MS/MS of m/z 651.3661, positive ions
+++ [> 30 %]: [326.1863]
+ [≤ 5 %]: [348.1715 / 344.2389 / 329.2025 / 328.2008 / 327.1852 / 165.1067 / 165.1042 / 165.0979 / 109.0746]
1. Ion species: [2M+H]+
2. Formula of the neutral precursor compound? C19H23N3O2
3. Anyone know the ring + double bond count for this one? 10
4. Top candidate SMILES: Cn1cncc1C1CC(NC(=O)c2ccc3c(c2)CCC3)CCO1
5. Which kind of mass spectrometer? Bruker timsTOF Pro 2
6. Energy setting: 40 eV
7. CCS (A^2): 259.9
